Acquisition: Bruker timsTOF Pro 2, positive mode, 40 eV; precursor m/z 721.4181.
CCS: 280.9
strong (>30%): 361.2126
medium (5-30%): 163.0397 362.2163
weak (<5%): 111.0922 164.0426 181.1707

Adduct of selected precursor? [2M+H]+. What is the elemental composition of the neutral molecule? C20H28N2O4. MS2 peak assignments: 361.2126 C20H29N2O4+, 163.0397 C9H7O3+. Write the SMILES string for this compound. CC(C)C(C)NC(=O)C1CCN(C(=O)c2ccc3c(c2)OCCO3)CC1. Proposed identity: 1-(2,3-dihydro-1,4-benzodioxine-6-carbonyl)-N-(3-methylbutan-2-yl)piperidine-4-carboxamide.
